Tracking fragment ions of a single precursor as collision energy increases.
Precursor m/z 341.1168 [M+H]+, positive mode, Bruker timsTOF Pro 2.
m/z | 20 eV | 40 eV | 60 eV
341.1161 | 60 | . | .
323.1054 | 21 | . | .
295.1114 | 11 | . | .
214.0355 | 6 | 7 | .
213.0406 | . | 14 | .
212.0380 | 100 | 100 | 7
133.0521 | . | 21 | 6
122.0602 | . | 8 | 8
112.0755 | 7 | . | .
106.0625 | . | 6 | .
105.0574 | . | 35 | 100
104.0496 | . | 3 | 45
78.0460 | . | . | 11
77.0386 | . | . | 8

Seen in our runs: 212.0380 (C9H10NO3S+) tops the low-energy scan, 105.0574 (C7H7N+) tops the high-energy scan.
Product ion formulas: 323.1054 C15H19N2O4S+, 295.1114 C14H19N2O3S+, 212.0380 C9H10NO3S+, 133.0521 C8H7NO+, 105.0574 C7H7N+, 104.0496 C7H6N+, 78.0460 C6H6+. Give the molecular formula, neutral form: C15H20N2O5S. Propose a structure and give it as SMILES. N1(C(=O)c2ccc(C)c(NS(C)(=O)=O)c2)CCCC(C(=O)O)C1.
